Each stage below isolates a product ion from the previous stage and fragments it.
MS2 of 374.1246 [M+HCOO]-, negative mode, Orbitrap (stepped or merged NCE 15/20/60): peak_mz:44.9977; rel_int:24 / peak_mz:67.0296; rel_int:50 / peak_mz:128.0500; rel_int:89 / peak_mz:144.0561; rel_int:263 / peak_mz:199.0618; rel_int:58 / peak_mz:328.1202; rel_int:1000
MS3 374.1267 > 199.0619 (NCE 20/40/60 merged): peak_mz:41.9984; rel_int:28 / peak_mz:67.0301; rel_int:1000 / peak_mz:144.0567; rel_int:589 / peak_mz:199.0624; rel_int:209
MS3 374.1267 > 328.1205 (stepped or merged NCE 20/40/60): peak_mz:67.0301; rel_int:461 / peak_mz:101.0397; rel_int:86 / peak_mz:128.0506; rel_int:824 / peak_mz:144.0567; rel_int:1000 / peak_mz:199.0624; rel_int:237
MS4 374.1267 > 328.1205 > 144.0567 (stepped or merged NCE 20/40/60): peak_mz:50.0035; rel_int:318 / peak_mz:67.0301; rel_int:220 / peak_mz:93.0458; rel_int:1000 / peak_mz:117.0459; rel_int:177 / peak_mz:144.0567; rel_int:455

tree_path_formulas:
C20H16N5O3- -(C10H9NO2)-> C10H7N4O-
C20H16N5O3- -(CH2O2)-> C19H14N5O- -(C11H8N2O)-> C8H6N3-
Which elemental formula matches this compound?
C19H15N5O
Structure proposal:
O=C(NCc1ccnc(-n2ccnc2)c1)c1cncc2ccccc12
